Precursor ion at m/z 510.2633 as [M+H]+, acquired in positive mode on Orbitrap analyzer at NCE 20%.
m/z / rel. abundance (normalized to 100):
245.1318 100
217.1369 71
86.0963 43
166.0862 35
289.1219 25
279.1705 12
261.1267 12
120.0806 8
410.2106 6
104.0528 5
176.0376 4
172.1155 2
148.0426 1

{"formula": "C25H39N3O6S", "fragments": "289.1219 C12H21N2O4S+, 245.1318 C11H21N2O2S+, 217.1369 C10H21N2OS+, 166.0862 C9H12NO2+, 86.0963 C5H12N+", "diagnostic_ions": "120.0806 = phenylalanine immonium; 86.0963 = leucine/isoleucine immonium", "rdbe": "8", "smiles": "C(C)(C)CC(NC(=O)C(CCSC)NC(=O)OC(C)(C)C)C(=O)NC(Cc1ccccc1)C(=O)O", "name": "Boc-Met-Leu-Phe-OH"}
